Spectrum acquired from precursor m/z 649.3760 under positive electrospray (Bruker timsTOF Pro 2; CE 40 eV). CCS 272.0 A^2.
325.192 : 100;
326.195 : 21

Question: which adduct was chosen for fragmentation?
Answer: [2M+H]+
Question: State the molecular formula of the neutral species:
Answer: C20H24N2O2
Question: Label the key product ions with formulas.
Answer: 325.192 C20H25N2O2+
